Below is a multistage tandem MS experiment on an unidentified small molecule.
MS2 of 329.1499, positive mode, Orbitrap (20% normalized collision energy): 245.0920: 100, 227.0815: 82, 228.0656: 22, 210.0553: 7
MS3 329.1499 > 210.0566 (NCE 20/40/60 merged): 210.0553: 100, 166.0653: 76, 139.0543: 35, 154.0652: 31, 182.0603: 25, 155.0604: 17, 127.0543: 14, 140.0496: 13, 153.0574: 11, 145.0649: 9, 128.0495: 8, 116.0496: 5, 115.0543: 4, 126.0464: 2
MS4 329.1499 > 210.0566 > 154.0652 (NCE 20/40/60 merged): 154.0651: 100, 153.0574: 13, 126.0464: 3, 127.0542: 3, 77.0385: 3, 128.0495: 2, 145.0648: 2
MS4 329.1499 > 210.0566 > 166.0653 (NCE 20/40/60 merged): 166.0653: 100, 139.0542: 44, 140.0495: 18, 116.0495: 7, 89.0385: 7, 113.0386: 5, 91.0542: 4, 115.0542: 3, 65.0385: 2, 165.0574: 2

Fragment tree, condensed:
C18H21N2O4+ -(C5H13NO2)-> C13H8NO2+ -(C2O2)-> C11H8N+
C18H21N2O4+ -(C5H13NO2)-> C13H8NO2+ -(CO2)-> C12H8N+
Q: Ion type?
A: [M+H]+
Q: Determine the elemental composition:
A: C18H20N2O4
Q: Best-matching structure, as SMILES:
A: CC(C)CC(=O)n1cc(C(N)=O)c(=O)cc1C(O)c1ccccc1
